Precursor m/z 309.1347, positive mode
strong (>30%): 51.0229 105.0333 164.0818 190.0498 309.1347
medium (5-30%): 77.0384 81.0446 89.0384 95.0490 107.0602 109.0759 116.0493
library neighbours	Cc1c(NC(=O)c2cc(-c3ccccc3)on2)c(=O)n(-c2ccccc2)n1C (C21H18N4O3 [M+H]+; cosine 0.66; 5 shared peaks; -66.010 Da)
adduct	[M+H]+
neutral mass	308.1273
formula	C17H16N4O2
fragments	164.0818 C8H10N3O+; 77.0384 C6H5+; 51.0229 C4H3+
smiles	O=C(c1cc(-c2ccccc2)on1)N1CC(Cn2ccnc2)C1
instrument	Orbitrap ID-X, MSn scans merged into one pseudo-MS2
collision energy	merged NCE 20/40/45/60
